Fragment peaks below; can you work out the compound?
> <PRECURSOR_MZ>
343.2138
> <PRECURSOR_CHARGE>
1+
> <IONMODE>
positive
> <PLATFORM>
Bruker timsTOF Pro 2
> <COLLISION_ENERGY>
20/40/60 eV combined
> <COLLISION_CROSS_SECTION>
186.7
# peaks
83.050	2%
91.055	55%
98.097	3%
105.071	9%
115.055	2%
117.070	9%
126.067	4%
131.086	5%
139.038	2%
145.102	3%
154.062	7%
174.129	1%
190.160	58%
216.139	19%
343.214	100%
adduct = [M+H]+
formula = C19H26N4O2
smiles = COc1nn(C)cc1NC(=O)N1CCC(C)(C)C(c2ccccc2)C1
